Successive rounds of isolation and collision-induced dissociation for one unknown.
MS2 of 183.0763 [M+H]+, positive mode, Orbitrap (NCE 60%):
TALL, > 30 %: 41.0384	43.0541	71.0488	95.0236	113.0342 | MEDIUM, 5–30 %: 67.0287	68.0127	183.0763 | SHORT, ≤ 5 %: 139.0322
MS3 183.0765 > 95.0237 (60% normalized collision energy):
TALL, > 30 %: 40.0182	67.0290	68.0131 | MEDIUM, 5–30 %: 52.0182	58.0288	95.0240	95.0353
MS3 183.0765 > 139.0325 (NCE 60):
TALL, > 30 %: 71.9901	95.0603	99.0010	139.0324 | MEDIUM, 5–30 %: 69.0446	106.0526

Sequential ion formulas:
C8H11N2O3+ -(C4H8O2)-> C4H3N2O+
{"formula": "C8H10N2O3", "smiles": "O=C(O)c1cn(C2CCOC2)cn1"}
